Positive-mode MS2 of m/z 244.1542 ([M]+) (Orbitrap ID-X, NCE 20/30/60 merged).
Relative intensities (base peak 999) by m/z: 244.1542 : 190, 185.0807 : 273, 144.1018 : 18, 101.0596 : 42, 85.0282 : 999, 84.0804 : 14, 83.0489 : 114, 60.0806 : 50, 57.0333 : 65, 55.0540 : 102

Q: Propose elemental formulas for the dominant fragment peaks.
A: 185.0807 C9H13O4+, 101.0596 C5H9O2+, 85.0282 C4H5O2+, 83.0489 C5H7O+, 60.0806 C3H10N+, 57.0333 C3H5O+, 55.0540 C4H7+
Q: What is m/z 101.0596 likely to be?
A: C5H9O2+
Q: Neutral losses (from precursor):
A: C3H9N (trimethylamine) to 185.0807
Q: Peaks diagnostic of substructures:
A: 85.0282 = acylcarnitine marker, 60.0806 = protonated trimethylamine
Q: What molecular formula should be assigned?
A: C12H22NO4+
Q: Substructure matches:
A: carboxylic acid, ester, quaternary ammonium
Q: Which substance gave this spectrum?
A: Tigloyl-L-carnitine (chloride)
Q: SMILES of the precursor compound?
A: CC=C(C)C(=O)OC(CC(=O)O)C[N+](C)(C)C
